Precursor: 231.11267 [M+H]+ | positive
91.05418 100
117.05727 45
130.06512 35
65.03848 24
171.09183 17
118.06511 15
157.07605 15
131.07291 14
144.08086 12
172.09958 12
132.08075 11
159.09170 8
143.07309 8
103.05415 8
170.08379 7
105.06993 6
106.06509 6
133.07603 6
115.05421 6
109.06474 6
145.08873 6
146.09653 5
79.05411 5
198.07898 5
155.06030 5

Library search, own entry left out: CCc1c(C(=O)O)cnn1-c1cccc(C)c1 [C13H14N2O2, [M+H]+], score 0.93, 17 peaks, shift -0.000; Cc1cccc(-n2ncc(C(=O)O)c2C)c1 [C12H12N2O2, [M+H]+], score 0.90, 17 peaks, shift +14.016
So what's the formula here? C13H14N2O2
Deduce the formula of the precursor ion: C13H15N2O2+
Key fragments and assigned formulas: 172.09958 C11H12N2+, 171.09183 C11H11N2+, 159.09170 C10H11N2+, 157.07605 C10H9N2+, 91.05418 C7H7+
For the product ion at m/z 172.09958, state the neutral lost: C2H3O2
SMILES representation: CCc1c(C(=O)O)cnn1-c1ccccc1C
Instrument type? Orbitrap ID-X
Which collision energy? 60% (normalized)
